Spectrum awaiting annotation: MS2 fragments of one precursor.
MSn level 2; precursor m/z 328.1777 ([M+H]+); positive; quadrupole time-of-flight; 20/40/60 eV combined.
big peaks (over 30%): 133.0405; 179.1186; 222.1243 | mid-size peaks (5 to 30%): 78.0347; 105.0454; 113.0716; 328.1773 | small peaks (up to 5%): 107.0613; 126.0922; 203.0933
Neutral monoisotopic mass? 327.1695. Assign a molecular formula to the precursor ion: C17H22N5O2+. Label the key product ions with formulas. 222.1243 C11H16N3O2+; 179.1186 C10H15N2O+; 133.0405 C7H5N2O+; 113.0716 C5H9N2O+; 78.0347 C5H4N+. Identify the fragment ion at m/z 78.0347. C5H4N+. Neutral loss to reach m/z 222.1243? C6H6N2. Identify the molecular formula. C17H21N5O2. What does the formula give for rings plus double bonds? 10. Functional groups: amide, nitrile. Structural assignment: CCc1nnc(CC2CCC(NC(=O)c3ccc(C#N)n3C)C2)o1.
